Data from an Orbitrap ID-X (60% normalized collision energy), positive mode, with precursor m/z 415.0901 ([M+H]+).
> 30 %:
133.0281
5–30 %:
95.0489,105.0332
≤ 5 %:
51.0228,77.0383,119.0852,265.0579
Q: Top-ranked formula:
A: C21H13F3N2O4
Q: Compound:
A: Talniflumate
Q: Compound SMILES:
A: O=C1OC(OC(=O)c2cccnc2Nc2cccc(C(F)(F)F)c2)c2ccccc21
